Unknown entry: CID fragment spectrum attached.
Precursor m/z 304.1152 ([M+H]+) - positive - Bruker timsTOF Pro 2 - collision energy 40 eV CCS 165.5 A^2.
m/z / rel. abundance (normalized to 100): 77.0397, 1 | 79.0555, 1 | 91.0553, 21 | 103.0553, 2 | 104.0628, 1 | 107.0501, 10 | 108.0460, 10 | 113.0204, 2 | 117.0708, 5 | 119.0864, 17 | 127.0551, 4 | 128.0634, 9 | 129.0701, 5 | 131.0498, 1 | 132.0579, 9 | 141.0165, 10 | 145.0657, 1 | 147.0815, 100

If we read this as [M+H]+, the neutral should be 304.1152 - 1.0073 = 303.1079 Da.
Formula: C17H15F2NO2, +2.8 ppm, RDBE 10 (one of 40 candidates at 10 ppm).
Top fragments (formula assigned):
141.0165 C7H3F2O+, loss of C10H13NO
129.0701 C10H9+, loss of C7H7F2NO2
Substructure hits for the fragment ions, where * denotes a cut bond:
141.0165 *C(=O)c1cccc(F)c1F
Verdict: O=C(NCCc1ccc2c(c1)CCO2)c1cccc(F)c1F (formula C17H15F2NO2).
